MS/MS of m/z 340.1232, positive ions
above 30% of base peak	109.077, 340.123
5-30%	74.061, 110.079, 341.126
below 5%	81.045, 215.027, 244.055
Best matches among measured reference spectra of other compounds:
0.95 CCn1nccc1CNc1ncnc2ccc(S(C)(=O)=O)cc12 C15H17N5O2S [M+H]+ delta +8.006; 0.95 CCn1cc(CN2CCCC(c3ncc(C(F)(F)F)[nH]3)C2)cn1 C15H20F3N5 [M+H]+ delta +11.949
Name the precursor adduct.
[M+H]+
Formula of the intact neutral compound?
C16H19ClFN3O2
Predicted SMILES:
CCn1cc(CN(CCO)C(=O)Cc2c(F)cccc2Cl)cn1
Name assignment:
2-(2-chloro-6-fluorophenyl)-N-[(1-ethyl-1H-pyrazol-4-yl)methyl]-N-(2-hydroxyethyl)acetamide
Instrument:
Bruker timsTOF Pro 2
Collision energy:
20 eV
CCS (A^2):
176.5
